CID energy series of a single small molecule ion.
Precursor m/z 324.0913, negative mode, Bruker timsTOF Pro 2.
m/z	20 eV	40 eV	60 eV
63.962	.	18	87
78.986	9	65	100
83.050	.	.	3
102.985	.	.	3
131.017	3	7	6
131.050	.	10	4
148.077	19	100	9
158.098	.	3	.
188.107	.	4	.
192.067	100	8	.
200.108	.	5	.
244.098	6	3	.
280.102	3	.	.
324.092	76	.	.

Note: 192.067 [C10H10NO3-] is the top peak at low CE, replaced by 78.986 [CH3O2S-] once the energy is high.
Adduct	[M-H]-
Formula	C15H19NO5S
Smiles	CC1(NC(=O)CCc2ccc(C(=O)O)cc2)CCS(=O)(=O)C1
